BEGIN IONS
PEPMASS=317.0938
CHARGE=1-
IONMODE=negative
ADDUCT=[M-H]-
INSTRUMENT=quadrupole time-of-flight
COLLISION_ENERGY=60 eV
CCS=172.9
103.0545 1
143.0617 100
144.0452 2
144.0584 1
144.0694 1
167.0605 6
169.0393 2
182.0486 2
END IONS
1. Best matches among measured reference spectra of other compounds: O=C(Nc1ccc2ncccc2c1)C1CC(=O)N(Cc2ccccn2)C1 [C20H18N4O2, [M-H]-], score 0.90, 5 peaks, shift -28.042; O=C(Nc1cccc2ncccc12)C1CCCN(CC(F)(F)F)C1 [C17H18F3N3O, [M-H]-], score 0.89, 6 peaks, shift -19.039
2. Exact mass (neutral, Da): 318.1004
3. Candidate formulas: C16H15FN2O4 (-1.6 ppm), C10H16FN6O3P (+1.6 ppm), C19H14N2O3 (+2.0 ppm), C12H25ClFO2PS (+8.0 ppm); 68 CHNOPSFCl formulas within 10 ppm
4. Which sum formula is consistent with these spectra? C19H14N2O3
5. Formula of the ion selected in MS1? C19H13N2O3-
6. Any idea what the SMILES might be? O=C1OC(C(=O)Nc2cccc3ncccc23)Cc2ccccc21
